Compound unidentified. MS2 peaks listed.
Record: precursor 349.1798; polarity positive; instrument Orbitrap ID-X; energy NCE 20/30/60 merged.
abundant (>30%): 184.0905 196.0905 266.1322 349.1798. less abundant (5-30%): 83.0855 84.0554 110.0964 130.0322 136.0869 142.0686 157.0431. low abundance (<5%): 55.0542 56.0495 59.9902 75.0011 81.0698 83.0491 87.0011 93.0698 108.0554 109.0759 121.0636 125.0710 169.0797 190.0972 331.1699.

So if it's [M+H]+, the molecule itself is 349.1798 - 1.0073 = 348.1725 Da.
Accurate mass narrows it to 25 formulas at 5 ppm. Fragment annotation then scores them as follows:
C14H26FN4O3P -0.4 ppm, 87%
C15H26ClFN4O2 -0.9 ppm, 87%
C13H22F2N6O3 +1.1 ppm, 84%
C16H24N6OS -2.0 ppm, 100%
C11H27F2N4O4P -3.7 ppm, 71%
The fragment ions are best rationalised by C16H24N6OS (delta -2.0 ppm, RDBE 8).
Main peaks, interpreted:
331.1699 C16H23N6S+, loss of water (H2O)
266.1322 C13H20N3OS+, loss of C3H5N3
196.0905 C9H14N3S+, loss of C7H11N3O
184.0905 C8H14N3S+, loss of C8H11N3O
136.0869 C7H10N3+, loss of C9H15N3OS
125.0710 C6H9N2O+, loss of C10H16N4S
84.0554 C3H6N3+, loss of C13H19N3OS
83.0855 C6H11+, loss of C10H14N6OS
83.0491 C5H7O+, loss of C11H18N6S
These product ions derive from Cn1ncnc1C1(O)CCN(c2nc(C3CCCCC3)ns2)CC1, molecular formula C16H24N6OS.
